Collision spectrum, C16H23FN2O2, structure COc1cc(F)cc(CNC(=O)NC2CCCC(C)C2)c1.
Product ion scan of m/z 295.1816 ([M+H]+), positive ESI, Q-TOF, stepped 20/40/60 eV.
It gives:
intense, over 30%:
139.0559 295.1820
moderate, 5 to 30%:
83.0295 91.0545 96.0373 97.1015 109.0452 114.1282 156.0823 199.0883
faint, up to 5%:
95.0296 124.0323
Ion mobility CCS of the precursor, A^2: 174.0
